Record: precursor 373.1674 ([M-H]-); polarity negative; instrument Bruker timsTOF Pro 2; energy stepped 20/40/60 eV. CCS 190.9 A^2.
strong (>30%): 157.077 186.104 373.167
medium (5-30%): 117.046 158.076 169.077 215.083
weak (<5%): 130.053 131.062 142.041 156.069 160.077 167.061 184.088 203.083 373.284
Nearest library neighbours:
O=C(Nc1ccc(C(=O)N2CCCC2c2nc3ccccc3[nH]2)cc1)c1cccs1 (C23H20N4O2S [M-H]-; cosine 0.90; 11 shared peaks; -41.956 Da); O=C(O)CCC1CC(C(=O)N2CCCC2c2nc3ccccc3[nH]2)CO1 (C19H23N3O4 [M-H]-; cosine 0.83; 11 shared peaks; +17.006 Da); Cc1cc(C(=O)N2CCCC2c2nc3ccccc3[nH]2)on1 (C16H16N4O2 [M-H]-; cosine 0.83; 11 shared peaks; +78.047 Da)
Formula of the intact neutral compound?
C22H22N4O2
Major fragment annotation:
186.104 C11H12N3-; 157.077 C10H9N2-; 117.046 C7H5N2-
Can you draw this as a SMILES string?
c12ccccc1nc(C1CCCN1C(=O)c1ccc(NC(=O)C3CC3)cc1)[nH]2
